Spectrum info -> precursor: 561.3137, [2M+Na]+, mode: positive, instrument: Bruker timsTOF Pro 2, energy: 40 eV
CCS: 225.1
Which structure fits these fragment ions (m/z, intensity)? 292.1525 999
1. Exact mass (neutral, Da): 269.1627
2. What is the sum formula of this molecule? C14H23NO4
3. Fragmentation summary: 292.1525 C14H23NNaO4+
